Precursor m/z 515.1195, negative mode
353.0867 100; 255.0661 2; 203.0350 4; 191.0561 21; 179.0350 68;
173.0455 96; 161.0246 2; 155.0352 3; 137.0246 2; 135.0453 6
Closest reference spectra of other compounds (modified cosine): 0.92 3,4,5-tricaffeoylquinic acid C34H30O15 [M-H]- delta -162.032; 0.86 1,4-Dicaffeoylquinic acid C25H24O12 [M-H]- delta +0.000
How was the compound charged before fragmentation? [M-H]-
Neutral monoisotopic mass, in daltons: 516.1268
What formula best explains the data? C25H24O12
What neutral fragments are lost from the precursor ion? C9H6O3 (a caffeoyl unit) to 353.0867
Superclass/class: Organooxygen compounds / Alcohols and polyols
Biosynthetic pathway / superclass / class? Shikimates and Phenylpropanoids > Phenylpropanoids (C6-C3)
Structure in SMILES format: O=C(C=Cc1ccc(O)c(O)c1)OC1CC(O)(C(=O)O)CC(O)C1OC(=O)C=Cc1ccc(O)c(O)c1
Reported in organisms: Ipomoea batatas, Cynara cardunculus, Coffea canephora, among others
MS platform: Orbitrap ID-X
CE: 30% (normalized)
